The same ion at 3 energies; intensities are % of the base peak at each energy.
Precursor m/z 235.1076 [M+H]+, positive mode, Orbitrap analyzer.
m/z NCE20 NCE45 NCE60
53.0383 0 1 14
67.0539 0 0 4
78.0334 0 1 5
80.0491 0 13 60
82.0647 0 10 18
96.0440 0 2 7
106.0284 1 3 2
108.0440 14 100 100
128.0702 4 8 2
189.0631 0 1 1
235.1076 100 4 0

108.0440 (C6H6NO+) becomes the base peak at high energy, while 235.1076 (C12H15N2O3+) holds that role at low energy.
- Annotate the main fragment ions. 108.0440 C6H6NO+, 82.0647 C5H8N+, 80.0491 C5H6N+, 53.0383 C4H5+
- Neutral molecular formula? C12H14N2O3
- In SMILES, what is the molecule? O=C(O)C1CCN(C(=O)c2cccnc2)CC1
